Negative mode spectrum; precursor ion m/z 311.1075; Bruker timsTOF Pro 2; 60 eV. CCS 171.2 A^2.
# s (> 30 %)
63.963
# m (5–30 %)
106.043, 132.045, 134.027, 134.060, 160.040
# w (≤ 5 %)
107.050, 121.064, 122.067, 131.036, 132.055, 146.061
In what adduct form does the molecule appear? [M-H]-
Computed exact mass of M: 312.1144
Which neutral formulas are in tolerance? C14H20N2O4S (+1.3 ppm), C18H12N6 (+7.8 ppm), C14H17FN2O5 (+8.4 ppm); 51 CHNOPSFCl formulas within 10 ppm
What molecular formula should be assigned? C14H20N2O4S
The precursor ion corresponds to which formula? C14H19N2O4S-
Fragment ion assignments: 160.040 C9H6NO2-, 134.027 C4H8NO2S-, 132.045 C8H6NO-, 106.043 C7H6O-, 63.963 O2S-
Determine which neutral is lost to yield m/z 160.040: C5H13NO2S
What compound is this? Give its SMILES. COc1cc(C)cc(CNC(=O)N2CCS(=O)(=O)CC2)c1
